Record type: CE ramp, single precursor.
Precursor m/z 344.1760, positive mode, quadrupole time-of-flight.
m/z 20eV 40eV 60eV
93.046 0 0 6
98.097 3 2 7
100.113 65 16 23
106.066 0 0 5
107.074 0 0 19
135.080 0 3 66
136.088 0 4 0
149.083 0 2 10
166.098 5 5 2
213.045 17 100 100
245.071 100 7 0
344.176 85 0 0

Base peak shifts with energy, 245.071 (C8H13N4O3S+) first, then 213.045 (C7H9N4O2S+) at the top of the ramp.
adduct	[M+H]+
fragments	245.071 C8H13N4O3S+, 213.045 C7H9N4O2S+, 149.083 C7H9N4+, 100.113 C6H14N+
formula	C14H25N5O3S
smiles	COCc1nc2n(n1)CCCC2NS(=O)(=O)N1CCCC(C)C1
name	N-[2-(methoxymethyl)-5H,6H,7H,8H-[1,2,4]triazolo[1,5-a]pyridin-8-yl]-3-methylpiperidine-1-sulfonamide
